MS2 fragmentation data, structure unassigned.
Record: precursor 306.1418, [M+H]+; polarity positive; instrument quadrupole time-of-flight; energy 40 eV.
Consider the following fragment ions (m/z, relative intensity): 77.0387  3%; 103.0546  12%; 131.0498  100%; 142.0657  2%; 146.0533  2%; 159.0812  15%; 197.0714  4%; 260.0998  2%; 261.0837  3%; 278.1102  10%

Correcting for [M+H]+, the parent compound comes out at 306.1418 - 1.0073 = 305.1345 Da.
Accurate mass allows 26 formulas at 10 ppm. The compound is C16H17F2N3O (+1.8 ppm, 9 rings plus double bonds).
What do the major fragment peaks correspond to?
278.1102 C14H14F2N3O+, loss of ethylene (C2H4)
197.0714 C12H9N2O+, loss of C4H9F2N
159.0812 C11H11O+, loss of C5H7F2N3
131.0498 C9H7O+, loss of C7H11F2N3
103.0546 C8H7+, loss of C8H11F2N3O
This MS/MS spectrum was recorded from O=C(Nc1cnn(CC(F)F)c1)c1ccc(C2CCC2)cc1, which has the formula C16H17F2N3O.
